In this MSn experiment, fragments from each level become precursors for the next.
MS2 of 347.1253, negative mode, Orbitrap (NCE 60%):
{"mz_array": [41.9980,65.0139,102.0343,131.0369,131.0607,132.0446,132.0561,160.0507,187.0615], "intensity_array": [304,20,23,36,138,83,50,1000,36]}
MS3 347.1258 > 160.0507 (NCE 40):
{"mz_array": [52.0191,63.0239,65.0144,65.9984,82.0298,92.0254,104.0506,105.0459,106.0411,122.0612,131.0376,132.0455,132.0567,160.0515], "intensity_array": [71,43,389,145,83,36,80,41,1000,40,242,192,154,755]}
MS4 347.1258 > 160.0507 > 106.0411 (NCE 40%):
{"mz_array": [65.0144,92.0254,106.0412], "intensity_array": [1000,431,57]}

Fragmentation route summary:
C18H15N6O2- -(C10H9N3O)-> C8H6N3O- -(C3H2O)-> C5H4N3-
State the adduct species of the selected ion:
[M-H]-
From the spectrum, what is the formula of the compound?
C18H16N6O2
Structure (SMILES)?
c12cc[nH]n1c(=O)c1c(n2)CCN(C(=O)c2nn(C)c3ccccc23)C1
